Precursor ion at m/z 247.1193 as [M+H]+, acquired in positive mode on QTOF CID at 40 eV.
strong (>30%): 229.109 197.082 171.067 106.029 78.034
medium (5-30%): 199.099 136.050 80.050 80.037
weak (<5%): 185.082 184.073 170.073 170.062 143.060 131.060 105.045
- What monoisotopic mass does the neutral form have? 246.1117
- Formula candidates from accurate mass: C12H14N4O2 (+1.4 ppm), C9H15FN4O3 (-3.2 ppm), C11H19ClN2O2 (-6.0 ppm), C7H14F4N4O (+6.7 ppm); 11 CHNOPSFCl formulas within 10 ppm
- Best-fit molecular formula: C12H14N4O2
- Identify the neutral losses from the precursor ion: H2O (water) to 229.109
- Proposed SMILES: COCCn1ccc(NC(=O)c2cccnc2)n1
- Name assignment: N-[1-(2-methoxyethyl)-1H-pyrazol-3-yl]pyridine-3-carboxamide
